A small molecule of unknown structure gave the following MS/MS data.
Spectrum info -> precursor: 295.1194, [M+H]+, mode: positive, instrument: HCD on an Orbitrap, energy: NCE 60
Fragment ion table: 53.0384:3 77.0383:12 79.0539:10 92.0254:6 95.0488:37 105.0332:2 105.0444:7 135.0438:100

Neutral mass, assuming [M+H]+: 295.1194 - 1.0073 = 294.1121 Da.
Entry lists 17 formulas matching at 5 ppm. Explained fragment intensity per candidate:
C16H14N4O2 +1.5 ppm, 100%
C13H15FN4O3 -2.4 ppm, 100%
C14H19N2O3P -4.1 ppm, 100%
C15H19ClN2O2 -4.7 ppm, 100%
Parsimony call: C16H14N4O2 (+1.5 ppm, RDBE 12) beats C13H15FN4O3, which covers the fragments equally but needs more heteroatom kinds.
Proposed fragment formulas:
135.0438 C8H7O2+, loss of C8H8N4; methylenedioxybenzyl or methoxybenzoyl
95.0488 C6H7O+, loss of C10H8N4O
79.0539 C6H7+, loss of C10H8N4O2
77.0383 C6H5+, loss of C10H10N4O2; phenyl
Fragment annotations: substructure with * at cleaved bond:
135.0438 *C(=O)c1ccccc1OC
95.0488 *Oc1ccccc1*
79.0539 *c1ccccc1*
77.0383 *c1ccccc1*
Annotation: COc1ccccc1C(=O)Nc1cn[nH]c1-c1ccccn1, C16H14N4O2
